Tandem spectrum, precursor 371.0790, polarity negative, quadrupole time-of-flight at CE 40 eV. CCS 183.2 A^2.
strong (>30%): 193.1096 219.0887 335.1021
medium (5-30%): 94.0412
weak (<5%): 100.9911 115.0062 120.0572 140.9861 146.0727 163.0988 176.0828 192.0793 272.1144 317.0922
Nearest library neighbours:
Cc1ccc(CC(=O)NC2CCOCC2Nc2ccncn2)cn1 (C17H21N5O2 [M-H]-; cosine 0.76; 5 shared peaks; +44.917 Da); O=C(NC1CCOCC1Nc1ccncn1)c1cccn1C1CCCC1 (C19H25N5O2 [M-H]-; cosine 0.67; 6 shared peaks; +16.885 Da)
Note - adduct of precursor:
[M+Cl]-
Monoisotopic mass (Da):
336.1102
What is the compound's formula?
C14H17ClN6O2
Fragment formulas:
335.1021 C14H16ClN6O2-; 219.0887 C10H11N4O2-; 193.1096 C9H13N4O-; 176.0828 C9H10N3O-; 120.0572 C6H6N3-; 94.0412 C4H4N3-
Substructures:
amide; pyrazole; pyrimidine; aryl chloride
Resolved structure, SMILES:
O=C(Cn1cc(Cl)cn1)NC1CCOCC1Nc1ccncn1
